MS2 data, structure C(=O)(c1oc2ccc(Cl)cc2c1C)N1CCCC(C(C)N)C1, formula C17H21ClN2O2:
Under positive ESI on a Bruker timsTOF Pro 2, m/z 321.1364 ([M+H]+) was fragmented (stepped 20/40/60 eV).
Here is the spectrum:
m/z 193.0062 I 1.00
m/z 321.1370 I 0.35
m/z 304.1109 I 0.33
m/z 137.0158 I 0.14
m/z 102.0467 I 0.09
m/z 101.0388 I 0.06
m/z 165.0108 I 0.04
m/z 155.1187 I 0.03
m/z 149.0160 I 0.03
m/z 236.0479 I 0.03
m/z 112.1125 I 0.02
m/z 292.1111 I 0.02
CCS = 180.4
